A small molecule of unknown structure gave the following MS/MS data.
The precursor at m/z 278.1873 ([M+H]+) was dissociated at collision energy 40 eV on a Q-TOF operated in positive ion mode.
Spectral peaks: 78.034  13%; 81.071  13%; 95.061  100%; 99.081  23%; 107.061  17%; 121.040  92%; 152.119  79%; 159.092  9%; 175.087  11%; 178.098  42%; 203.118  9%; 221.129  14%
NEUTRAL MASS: 277.1790
PRECURSOR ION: C15H24N3O2+
FRAGMENTS: 178.098 C9H12N3O+, 152.119 C8H14N3+, 121.040 C6H5N2O+, 99.081 C6H11O+, 95.061 C5H7N2+
FORMULA: C15H23N3O2
RDBE: 6
GROUPS: amide; tertiary amine; pyridine
SMILES: CC1OCCCC1C(=O)Nc1cc(CN(C)C)ccn1
NAME: N-{4-[(dimethylamino)methyl]pyridin-2-yl}-2-methyloxane-3-carboxamide
